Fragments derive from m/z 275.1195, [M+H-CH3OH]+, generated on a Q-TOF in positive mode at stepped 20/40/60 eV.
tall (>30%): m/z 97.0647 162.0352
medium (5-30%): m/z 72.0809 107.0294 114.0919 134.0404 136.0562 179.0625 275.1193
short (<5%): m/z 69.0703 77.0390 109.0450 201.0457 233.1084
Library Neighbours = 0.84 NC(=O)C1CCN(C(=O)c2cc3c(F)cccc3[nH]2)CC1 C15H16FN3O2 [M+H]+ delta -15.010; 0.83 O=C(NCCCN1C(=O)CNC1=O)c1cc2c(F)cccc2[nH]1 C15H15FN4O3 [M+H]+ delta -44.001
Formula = C16H19FN2O3
Precursor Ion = C15H16FN2O2+
Fragments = 201.0457 C11H6FN2O+, 179.0625 C9H8FN2O+, 162.0352 C9H5FNO+, 136.0562 C8H7FN+, 134.0404 C8H5FN+, 114.0919 C6H12NO+, 97.0647 C6H9O+, 72.0809 C4H10N+
Smiles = CCC(C)(CC(=O)OC)NC(=O)c1c[nH]c2cc(F)ccc12
